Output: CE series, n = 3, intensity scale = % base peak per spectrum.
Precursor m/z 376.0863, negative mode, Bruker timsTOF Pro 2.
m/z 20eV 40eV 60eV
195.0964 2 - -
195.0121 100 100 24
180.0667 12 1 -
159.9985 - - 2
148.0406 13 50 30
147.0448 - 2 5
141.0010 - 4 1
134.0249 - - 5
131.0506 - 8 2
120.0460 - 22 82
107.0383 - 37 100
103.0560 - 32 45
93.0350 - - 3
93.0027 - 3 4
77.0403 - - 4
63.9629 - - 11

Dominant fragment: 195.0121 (C9H7O3S-) at low energy, 107.0383 (C6H5NO-) at high energy.
Adduct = [M-H]-
Fragments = 195.0121 C9H7O3S-; 180.0667 C9H10NO3-; 148.0406 C8H6NO2-; 120.0460 C7H6NO-; 107.0383 C6H5NO-; 63.9629 O2S-
Formula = C18H19NO6S
Smiles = CCS(=O)(=O)c1ccccc1C(=O)Nc1cccc(OCC(=O)OC)c1
